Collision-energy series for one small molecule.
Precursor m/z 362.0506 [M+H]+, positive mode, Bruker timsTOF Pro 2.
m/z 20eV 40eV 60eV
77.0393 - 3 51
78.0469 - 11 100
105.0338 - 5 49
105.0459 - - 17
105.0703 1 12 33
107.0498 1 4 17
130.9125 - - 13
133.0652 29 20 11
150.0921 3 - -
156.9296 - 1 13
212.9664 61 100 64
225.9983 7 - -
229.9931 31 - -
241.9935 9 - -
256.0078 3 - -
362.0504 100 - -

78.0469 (C6H6+) becomes the base peak at high energy, while 362.0504 (C16H17BrN3O2+) holds that role at low energy.
1. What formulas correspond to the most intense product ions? 229.9931 C7H9BrN3O+; 212.9664 C7H6BrN2O+; 133.0652 C9H9O+; 107.0498 C7H7O+; 105.0703 C8H9+; 105.0459 C6H5N2+; 105.0338 C7H5O+; 78.0469 C6H6+
2. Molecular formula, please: C16H16BrN3O2
3. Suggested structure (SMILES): O=C(NCC1Cc2ccccc2O1)c1[nH]nc(C2CC2)c1Br
4. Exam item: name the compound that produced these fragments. 4-bromo-3-cyclopropyl-N-[(2,3-dihydro-1-benzofuran-2-yl)methyl]-1H-pyrazole-5-carboxamide
